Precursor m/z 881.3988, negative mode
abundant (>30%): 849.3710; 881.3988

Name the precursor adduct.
[M-H]-
From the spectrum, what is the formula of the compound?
C49H54N8O8
Identify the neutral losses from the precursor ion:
CH4O (methanol) to 849.3710
Enter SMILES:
COCC1CC(c2ncc(-c3ccc4c(c3)COc3cc5c(ccc6[nH]c(C7CCC(C)N7C(=O)C(NC(=O)OC)C(C)C)nc65)cc3-4)[nH]2)N(C(=O)C(NC(=O)OC)c2ccccc2)C1
Exam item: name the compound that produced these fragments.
Velpatasvir
Instrument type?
Orbitrap ID-X
Energy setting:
NCE 15%
